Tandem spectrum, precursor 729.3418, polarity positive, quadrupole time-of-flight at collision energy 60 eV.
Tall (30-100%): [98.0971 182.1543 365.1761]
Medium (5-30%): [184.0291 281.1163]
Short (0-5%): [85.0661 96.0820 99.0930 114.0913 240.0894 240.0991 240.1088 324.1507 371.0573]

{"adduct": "[2M+H]+", "formula": "C16H24N6O2S", "precursor_ion": "C32H49N12O4S2+", "smiles": "Cc1nn2c(SCC3CCN(C(=O)C(C)(C)C)CC3)nnc2nc1O"}
